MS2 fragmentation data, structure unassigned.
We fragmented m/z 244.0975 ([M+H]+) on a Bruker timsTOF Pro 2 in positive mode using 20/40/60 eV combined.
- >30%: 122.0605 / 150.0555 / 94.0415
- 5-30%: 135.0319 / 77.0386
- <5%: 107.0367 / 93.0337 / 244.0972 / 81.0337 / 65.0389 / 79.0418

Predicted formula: C14H13NO3
Annotation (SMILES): N(C)(C(=O)Oc1ccccc1)c1ccc(O)cc1
